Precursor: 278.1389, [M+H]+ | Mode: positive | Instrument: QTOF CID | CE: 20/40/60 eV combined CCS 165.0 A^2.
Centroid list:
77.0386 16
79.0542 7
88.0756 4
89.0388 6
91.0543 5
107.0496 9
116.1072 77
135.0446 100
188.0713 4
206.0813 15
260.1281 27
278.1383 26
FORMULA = C15H19NO4
SMILES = CC1CCOCCN1C(=O)Cc1cccc(C(=O)O)c1
NAME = 3-[2-(5-methyl-1,4-oxazepan-4-yl)-2-oxoethyl]benzoic acid
